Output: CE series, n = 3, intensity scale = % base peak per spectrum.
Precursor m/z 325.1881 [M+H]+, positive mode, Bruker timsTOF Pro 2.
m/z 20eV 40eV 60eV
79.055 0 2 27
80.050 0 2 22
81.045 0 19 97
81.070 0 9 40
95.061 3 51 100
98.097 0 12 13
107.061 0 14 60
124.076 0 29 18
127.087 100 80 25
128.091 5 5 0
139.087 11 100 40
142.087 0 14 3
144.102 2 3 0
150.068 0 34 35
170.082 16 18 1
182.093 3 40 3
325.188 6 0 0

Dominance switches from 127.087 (C6H11N2O+) to 95.061 (C5H7N2+) across the collision energy range.
1. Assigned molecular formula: C15H24N4O4
2. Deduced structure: COCCn1cc(CNC(=O)N2CCC(C(=O)O)C(C)C2)cn1
